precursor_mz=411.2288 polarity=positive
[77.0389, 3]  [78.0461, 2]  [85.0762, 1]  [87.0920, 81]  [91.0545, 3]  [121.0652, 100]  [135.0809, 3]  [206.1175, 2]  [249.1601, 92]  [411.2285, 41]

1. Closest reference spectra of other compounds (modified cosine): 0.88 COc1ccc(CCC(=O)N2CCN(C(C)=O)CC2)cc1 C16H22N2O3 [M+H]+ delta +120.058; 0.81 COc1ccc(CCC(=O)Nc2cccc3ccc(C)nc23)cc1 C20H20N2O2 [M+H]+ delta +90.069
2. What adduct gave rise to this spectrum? [M+H]+
3. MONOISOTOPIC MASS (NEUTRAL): 410.2206
4. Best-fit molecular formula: C24H30N2O4
5. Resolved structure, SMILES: c1cc(OC)ccc1CCC(=O)N1CCN(C(=O)CCc2ccc(OC)cc2)CC1
6. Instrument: Bruker timsTOF Pro 2
7. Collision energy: stepped 20/40/60 eV
8. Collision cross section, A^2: 196.7
